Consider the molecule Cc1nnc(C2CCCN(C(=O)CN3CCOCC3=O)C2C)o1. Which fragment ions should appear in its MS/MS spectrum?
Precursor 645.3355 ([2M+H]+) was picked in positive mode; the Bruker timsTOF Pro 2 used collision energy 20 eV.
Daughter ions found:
MAJOR (>30%): [323.1719 [C15H23N4O4+]]
MODERATE (5-30%): [182.1289 [C9H16N3O+]]
